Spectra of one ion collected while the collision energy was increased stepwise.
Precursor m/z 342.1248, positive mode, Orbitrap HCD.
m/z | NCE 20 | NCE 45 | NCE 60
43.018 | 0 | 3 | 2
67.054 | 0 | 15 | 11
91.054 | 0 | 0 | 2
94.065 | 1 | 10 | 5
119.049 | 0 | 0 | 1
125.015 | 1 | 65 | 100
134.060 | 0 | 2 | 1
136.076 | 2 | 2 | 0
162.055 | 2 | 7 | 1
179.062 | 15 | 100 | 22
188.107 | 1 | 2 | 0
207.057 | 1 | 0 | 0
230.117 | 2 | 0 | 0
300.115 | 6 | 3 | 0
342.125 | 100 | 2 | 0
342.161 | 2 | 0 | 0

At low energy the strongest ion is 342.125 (C20H21ClNO2+), but at high energy 125.015 (C7H6Cl+) outgrows it.
1. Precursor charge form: [M+H]+
2. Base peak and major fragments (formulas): 179.062 C11H12Cl+; 125.015 C7H6Cl+; 94.065 C6H8N+; 67.054 C5H7+
3. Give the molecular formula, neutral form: C20H20ClNO2
4. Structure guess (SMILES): CC(=O)c1cccc(NC(=O)C2(c3ccc(Cl)cc3)CCCC2)c1
